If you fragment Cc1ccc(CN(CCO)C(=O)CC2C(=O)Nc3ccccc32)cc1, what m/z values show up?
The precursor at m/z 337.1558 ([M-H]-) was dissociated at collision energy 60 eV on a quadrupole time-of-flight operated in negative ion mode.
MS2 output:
116.0506[100] = C8H6N-; 128.0519[4] = C9H6N-; 131.0376[5] = C8H5NO-; 132.0450[7] = C8H6NO-; 144.0456[99] = C9H6NO-; 146.0614[11] = C9H8NO-
